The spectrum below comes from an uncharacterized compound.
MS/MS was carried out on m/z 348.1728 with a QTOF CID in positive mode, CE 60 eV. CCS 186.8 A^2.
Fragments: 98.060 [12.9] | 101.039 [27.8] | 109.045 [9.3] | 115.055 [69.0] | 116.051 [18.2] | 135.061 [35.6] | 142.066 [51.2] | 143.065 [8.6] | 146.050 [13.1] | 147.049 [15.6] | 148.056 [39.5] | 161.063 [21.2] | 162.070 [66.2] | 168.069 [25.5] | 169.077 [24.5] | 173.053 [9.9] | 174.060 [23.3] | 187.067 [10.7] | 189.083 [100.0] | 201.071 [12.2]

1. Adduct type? [M+H]+
2. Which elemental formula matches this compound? C18H22FN3O3
3. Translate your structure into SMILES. COC1(C(=O)NC(C)c2ccc(-n3cccn3)c(F)c2)CCOCC1
